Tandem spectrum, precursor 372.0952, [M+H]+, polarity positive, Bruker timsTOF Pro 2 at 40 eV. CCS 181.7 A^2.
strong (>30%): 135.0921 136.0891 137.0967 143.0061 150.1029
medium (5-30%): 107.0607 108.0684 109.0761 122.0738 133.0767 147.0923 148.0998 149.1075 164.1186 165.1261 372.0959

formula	C16H19ClFN3O2S
smiles	CN(C1CCCc2c1cnn2C)S(=O)(=O)Cc1cc(Cl)ccc1F
